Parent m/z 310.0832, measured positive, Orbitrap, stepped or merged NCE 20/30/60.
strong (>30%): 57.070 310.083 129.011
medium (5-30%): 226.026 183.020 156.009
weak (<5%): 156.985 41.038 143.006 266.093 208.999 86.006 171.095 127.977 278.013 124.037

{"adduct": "[M+H]+", "candidate_formulas": "C10H17Cl2N5O2 (0.0 ppm), C11H14F3N3O2S (+0.1 ppm), C13H12FN3O5 (-0.6 ppm), C8H12F5N3O4 (+3.6 ppm), C14H13F2N3OS (+3.8 ppm); 25 CHNOPSFCl formulas within 5 ppm", "formula": "C11H14F3N3O2S", "diagnostic_ions": "57.070 = butyl cation", "smiles": "CC(C)(C)C(=O)NC1(C(F)(F)F)N=C2SCCN2C1=O"}
